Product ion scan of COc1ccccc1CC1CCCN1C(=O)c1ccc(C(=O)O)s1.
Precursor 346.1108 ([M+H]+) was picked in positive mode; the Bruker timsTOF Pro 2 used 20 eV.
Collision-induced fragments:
large: 121.065 [C8H9O+] 154.980 [C6H3O3S+] 175.112 [C12H15O+] 238.053 [C11H12NO3S+] 346.111 [C18H20NO4S+]. medium: 172.006 [C6H6NO3S+] 184.006 [C7H6NO3S+]. small: 91.054 [C7H7+] 156.977 328.100 [C18H18NO3S+].
Collision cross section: 179.0
